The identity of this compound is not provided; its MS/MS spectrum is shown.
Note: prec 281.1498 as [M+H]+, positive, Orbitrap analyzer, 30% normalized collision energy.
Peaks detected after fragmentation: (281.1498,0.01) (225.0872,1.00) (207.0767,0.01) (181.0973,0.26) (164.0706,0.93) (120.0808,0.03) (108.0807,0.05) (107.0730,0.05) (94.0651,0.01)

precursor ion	C14H21N2O4+
formula	C14H20N2O4
groups	carboxylic acid, carbamate, pyridine
smiles	OC(=O)C(Cc1ccnc(C)c1)NC(=O)OC(C)(C)C
